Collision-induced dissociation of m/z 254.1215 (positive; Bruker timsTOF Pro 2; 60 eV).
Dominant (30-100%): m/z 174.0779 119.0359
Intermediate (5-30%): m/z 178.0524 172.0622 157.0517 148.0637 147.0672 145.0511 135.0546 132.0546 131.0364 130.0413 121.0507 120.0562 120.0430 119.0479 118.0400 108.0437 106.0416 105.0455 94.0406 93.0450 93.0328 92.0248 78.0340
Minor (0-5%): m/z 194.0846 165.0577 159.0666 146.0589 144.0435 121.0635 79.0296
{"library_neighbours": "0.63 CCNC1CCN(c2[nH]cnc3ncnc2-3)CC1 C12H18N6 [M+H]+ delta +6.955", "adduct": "[M+H]+", "neutral_mass": "253.1139", "candidate_formulas": "C11H13F2N5 (+1.3 ppm), C8H20ClN5S (+5.6 ppm), C10H18ClF2N3 (-6.0 ppm), C10H17F2NO4 (+6.6 ppm); 10 CHNOPSFCl formulas within 10 ppm", "formula": "C11H13F2N5", "fragments": "174.0779 C8H8N5+; 172.0622 C8H6N5+; 147.0672 C7H7N4+; 120.0430 C5H4N4+; 119.0359 C5H3N4+", "groups": "imidazole, pyrimidine", "smiles": "CC(F)(F)CNc1ncnc2c1ncn2C1CC1"}
